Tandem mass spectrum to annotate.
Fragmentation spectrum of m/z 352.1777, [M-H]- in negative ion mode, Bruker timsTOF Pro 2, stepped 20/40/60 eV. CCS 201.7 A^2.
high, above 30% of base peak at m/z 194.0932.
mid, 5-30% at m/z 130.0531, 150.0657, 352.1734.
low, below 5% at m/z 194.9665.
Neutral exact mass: 353.1852. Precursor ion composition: C19H22N5O2-. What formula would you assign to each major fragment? 194.0932 C9H12N3O2-, 150.0657 C7H8N3O-, 130.0531 C8H6N2-. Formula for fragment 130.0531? C8H6N2-. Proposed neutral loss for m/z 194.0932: C10H10N2. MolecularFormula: C19H23N5O2. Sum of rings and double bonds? 11. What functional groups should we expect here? amide; benzene ring; imidazole; pyrazole. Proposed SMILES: CC1Cc2c(C(=O)NCCc3nc4ccccc4n3C)n[nH]c2C(C)O1.
